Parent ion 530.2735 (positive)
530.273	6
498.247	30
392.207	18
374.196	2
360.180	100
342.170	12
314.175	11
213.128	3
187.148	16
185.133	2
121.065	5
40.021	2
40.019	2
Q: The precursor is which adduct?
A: [M+H]+
Q: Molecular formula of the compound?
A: C29H39NO8
Q: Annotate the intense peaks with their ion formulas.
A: 498.247 C28H36NO7+, 392.207 C21H30NO6+, 360.180 C20H26NO5+, 342.170 C20H24NO4+, 314.175 C19H24NO3+, 213.128 C15H17O+, 187.148 C14H19+, 121.065 C8H9O+
Q: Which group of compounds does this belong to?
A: Organic acids and derivatives > Carboxylic acids and derivatives > Amino acids, peptides, and analogues
Q: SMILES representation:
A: CC=CC=CC=CC(=O)OC1C(OC)C2=C(C(=O)N(C(CCC(=O)O)C(=O)O)C2)C2(C)CCCC(C)(C)C12
Q: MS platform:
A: Orbitrap ID-X
Q: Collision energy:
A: NCE 15
